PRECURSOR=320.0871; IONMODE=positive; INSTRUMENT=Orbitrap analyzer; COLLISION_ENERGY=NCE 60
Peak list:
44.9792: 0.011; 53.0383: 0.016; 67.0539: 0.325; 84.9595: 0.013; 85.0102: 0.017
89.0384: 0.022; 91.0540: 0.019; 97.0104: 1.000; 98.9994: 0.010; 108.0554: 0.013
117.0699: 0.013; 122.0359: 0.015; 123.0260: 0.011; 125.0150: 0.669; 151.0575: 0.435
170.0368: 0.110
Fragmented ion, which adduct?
[M+H]+
What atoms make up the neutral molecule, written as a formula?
C17H18ClNOS
2D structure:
O=C(Cc1ccccc1Cl)NC1(c2cccs2)CCCC1
